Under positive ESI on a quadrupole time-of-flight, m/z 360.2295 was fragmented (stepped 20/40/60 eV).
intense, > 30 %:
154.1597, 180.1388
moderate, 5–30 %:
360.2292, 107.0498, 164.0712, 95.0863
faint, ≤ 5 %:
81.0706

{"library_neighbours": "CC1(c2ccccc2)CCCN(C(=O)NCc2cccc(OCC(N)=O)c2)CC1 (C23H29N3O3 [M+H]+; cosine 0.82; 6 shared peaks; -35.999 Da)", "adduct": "[M+H]+", "formula": "C20H29N3O3", "precursor_ion": "C20H30N3O3+", "groups": "amide, urea, benzene ring, piperidine", "smiles": "NC(=O)COc1cccc(CNC(=O)N2CCC(C3CCCC3)CC2)c1"}
